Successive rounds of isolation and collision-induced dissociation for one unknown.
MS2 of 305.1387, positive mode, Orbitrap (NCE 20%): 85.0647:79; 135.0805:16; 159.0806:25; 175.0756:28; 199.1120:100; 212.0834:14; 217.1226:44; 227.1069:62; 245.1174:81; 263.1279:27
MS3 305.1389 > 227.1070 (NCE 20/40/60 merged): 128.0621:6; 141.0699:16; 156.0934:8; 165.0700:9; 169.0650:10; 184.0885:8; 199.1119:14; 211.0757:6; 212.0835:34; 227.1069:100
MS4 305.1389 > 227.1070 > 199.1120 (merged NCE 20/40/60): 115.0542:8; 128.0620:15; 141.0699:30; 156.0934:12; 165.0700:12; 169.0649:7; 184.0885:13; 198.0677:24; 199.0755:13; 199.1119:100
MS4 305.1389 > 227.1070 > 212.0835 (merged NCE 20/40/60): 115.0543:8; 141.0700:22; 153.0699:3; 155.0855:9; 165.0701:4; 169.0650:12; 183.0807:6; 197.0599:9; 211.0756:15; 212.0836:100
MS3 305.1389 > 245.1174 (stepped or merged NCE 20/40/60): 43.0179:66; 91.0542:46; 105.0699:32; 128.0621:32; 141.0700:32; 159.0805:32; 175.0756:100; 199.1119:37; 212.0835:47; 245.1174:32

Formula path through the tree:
C17H21O5+ -(C2H6O3)-> C15H15O2+ -(CO)-> C14H15O+
C17H21O5+ -(C2H6O3)-> C15H15O2+ -(CH3)-> C14H12O2+
C17H21O5+ -(C2H4O2)-> C15H17O3+
Precursor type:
[M+H]+
Neutral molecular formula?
C17H20O5
SMILES:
CC(=O)OC1c2c(C)coc2C(=O)C23OC2CCC(C)C13C
Molecule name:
1,10-Epoxydecompositin
